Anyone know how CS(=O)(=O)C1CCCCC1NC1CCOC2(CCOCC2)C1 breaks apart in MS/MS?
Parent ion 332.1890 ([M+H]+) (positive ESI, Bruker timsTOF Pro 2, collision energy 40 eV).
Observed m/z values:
81.071 / 20.5%; 124.113 / 12.0%; 136.113 / 10.7%; 137.121 / 11.9%; 178.090 / 14.4%; 204.106 / 100.0%; 216.106 / 87.1%; 234.116 / 39.8%
